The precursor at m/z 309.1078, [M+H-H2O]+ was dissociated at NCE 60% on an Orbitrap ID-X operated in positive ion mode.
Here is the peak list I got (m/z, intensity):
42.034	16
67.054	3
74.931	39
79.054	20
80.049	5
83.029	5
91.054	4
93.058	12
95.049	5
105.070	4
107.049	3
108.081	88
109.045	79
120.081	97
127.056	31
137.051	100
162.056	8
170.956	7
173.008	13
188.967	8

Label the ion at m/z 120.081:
C8H10N+
Do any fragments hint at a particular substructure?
109.045 = fluorobenzyl
What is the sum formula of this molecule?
C15H19FN2O3S
functional_groups:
alcohol; sulfonamide; benzene ring; aryl fluoride
Q: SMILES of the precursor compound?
Cc1cc(S(=O)(=O)NCCC(O)c2cccn2C)ccc1F
